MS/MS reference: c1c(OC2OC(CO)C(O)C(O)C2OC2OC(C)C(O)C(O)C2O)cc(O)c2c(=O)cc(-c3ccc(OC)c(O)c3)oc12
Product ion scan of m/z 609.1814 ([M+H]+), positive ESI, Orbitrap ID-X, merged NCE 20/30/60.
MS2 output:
```text
258.0520:4 "C14H10O5+"
286.0472:40 "C15H10O6+"
301.0706:100 "C16H13O6+"
```
